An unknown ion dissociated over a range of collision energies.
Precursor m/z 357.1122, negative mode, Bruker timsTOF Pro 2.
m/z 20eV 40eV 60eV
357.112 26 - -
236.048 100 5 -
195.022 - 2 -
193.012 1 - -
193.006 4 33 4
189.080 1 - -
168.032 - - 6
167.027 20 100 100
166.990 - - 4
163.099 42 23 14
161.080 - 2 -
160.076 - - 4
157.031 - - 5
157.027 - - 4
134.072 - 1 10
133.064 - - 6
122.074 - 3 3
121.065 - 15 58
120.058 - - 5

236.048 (C12H11ClNO2-) rules the low-energy spectrum, and 167.027 (C9H8ClO-) rules the high-energy one.
How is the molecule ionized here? [M-H]-
Can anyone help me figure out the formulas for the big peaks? 236.048 C12H11ClNO2-; 193.006 C10H6ClO2-; 167.027 C9H8ClO-; 163.099 C8H11N4-; 134.072 C7H8N3-; 121.065 C8H9O-
What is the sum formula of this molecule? C18H19ClN4O2
Propose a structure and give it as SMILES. C1CN(C(=O)C2CCOc3ccc(Cl)cc32)Cc2nnc(C3CC3)n21
Identify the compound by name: 7-(6-chloro-3,4-dihydro-2H-1-benzopyran-4-carbonyl)-3-cyclopropyl-5H,6H,7H,8H-[1,2,4]triazolo[4,3-a]pyrazine
